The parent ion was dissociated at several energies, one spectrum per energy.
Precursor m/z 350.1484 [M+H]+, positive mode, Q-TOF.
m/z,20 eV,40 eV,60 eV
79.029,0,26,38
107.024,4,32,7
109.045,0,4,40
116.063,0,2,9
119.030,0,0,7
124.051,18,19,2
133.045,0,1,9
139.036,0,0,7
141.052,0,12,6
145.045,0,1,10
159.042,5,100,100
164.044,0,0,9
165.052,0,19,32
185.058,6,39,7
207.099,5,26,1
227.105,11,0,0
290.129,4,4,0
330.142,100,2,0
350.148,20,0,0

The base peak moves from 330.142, C18H18F2N3O+, at the lowest energy to 159.042, C8H6F3+, at the highest.
FRAGMENTS: 330.142 C18H18F2N3O+; 227.105 C13H14F3+; 185.058 C10H8F3+; 165.052 C10H7F2+; 159.042 C8H6F3+; 124.051 C5H6N3O+; 109.045 C7H6F+; 107.024 C5H3N2O+
FORMULA: C18H18F3N3O
SMILES: O=C(NCC1(c2cccc(C(F)(F)F)c2)CCCC1)c1cnccn1
